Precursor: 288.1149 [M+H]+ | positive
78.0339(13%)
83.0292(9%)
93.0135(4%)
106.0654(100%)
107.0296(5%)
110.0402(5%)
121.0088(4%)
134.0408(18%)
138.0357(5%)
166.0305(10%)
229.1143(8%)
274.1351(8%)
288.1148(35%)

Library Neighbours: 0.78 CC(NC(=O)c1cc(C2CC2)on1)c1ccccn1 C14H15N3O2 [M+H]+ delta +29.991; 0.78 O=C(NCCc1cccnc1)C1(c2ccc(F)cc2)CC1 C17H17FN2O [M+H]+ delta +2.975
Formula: C15H14FN3O2
Fragments: 229.1143 C14H14FN2+; 166.0305 C8H5FNO2+; 138.0357 C7H5FNO+; 134.0408 C8H5FN+; 110.0402 C6H5FN+; 107.0296 C7H4F+; 106.0654 C7H8N+; 78.0339 C5H4N+
Smiles: NC(=O)c1cc(F)cc(C(=O)NCCc2ccccn2)c1
Instrument: Bruker timsTOF Pro 2
Collision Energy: stepped 20/40/60 eV
Ccs: 169.4
